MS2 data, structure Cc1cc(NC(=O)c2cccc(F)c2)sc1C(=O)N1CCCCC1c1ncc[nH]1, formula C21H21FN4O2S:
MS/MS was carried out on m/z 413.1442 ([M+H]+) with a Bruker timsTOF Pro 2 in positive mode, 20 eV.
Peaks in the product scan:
> 30 % at m/z 152.1188 [C8H14N3+] / 262.0338 [C13H9FNO2S+] / 413.1456 [C21H22FN4O2S+].
5–30 % at m/z 84.0812 [C5H10N+].
≤ 5 % at m/z 178.0979 [C9H12N3O+].
